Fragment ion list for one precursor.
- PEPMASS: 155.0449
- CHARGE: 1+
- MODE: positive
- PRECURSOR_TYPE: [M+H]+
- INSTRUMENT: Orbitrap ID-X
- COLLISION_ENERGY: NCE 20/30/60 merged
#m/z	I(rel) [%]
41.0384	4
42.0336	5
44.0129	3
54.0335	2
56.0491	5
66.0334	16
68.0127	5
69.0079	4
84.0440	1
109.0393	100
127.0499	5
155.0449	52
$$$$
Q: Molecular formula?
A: C6H6N2O3
Q: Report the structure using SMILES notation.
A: c1(C)cc(C(=O)O)nc(=O)[nH]1
